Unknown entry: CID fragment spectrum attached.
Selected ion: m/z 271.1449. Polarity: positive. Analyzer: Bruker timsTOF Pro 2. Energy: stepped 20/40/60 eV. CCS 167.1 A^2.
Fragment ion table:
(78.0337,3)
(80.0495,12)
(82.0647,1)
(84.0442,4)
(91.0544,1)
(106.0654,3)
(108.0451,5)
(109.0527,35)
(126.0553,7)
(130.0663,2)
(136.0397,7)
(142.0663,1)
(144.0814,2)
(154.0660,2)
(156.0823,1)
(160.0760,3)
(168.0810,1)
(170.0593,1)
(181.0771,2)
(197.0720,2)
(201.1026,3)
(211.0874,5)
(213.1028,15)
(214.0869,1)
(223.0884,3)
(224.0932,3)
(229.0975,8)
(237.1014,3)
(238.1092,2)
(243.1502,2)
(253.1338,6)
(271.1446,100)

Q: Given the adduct [M+H]+, what is the neutral mass? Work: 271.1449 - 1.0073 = 270.1376 Da.
Filtering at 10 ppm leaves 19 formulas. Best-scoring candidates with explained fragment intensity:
C16H18N2O2 +2.9 ppm, 89%
C11H19ClN6 +6.1 ppm, 69%
C9H15FN8O +8.7 ppm, 86%
Equal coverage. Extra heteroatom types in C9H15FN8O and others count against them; C16H18N2O2 stands (+2.9 ppm, RDBE 9).
Annotated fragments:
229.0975 C13H13N2O2+, loss of propene (C3H6)
213.1028 C13H13N2O+, loss of C3H6O
136.0397 C7H6NO2+, loss of C9H13N
109.0527 C6H7NO+, loss of C10H12NO
80.0495 C5H6N+, loss of C11H13NO2
Substructures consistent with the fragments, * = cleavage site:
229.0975 *c1ccccc1NC(=O)c1ccn(C)c(=O)c1
136.0397 *C(=O)c1ccn(C)c(=O)c1
109.0527 *c1ccn(C)c(=O)c1
The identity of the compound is CCCc1ccccc1NC(=O)c1ccn(C)c(=O)c1, formula C16H18N2O2.
